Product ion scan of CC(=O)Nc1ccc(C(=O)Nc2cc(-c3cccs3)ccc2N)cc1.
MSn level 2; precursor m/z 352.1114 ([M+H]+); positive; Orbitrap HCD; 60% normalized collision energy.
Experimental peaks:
INTENSE, >30%: 120.044 [C7H6NO+]
MODERATE, 5-30%: 92.049 [C6H6N+],121.028,162.055 [C9H8NO2+]
